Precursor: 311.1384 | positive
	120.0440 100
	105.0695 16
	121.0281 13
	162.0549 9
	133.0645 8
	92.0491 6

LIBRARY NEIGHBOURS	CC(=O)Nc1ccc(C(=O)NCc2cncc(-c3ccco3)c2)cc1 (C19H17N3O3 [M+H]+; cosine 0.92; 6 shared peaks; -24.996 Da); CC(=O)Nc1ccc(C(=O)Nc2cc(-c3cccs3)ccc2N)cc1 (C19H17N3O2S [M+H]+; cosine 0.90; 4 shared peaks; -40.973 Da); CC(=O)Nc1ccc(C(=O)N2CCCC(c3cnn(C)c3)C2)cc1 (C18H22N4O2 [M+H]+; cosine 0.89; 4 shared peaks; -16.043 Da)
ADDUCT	[M+H]+
FORMULA	C18H18N2O3
FRAGMENTS	162.0549 C9H8NO2+, 120.0440 C7H6NO+, 105.0695 C8H9+
SMILES	CC(=O)Nc1ccc(C(=O)NCC2COc3ccccc32)cc1
NAME	N-[(2,3-dihydro-1-benzofuran-3-yl)methyl]-4-acetamidobenzamide
INSTRUMENT	Orbitrap ID-X
COLLISION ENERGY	NCE 60
